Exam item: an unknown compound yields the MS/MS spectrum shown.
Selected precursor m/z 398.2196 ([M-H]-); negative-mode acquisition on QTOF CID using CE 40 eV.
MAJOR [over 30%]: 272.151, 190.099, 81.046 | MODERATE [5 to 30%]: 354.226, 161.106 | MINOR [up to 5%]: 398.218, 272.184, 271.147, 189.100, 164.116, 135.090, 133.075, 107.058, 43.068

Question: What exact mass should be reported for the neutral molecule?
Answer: 399.2270
Question: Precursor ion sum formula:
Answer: C21H28N5O3-
Question: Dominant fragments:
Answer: 272.151 C14H18N5O-; 190.099 C10H12N3O-; 81.046 C4H5N2-
Question: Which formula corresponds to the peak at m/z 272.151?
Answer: C14H18N5O-
Question: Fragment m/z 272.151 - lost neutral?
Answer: C7H10O2
Question: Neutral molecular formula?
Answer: C21H29N5O3
Question: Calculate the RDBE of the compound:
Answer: 10
Question: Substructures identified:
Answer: carboxylic acid, amide, piperidine, pyrazole
Question: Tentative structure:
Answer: c1c(C(=O)N2CCC(n3ncc(C(=O)O)c3C)CC2)nn(C2CCCCC2)c1C
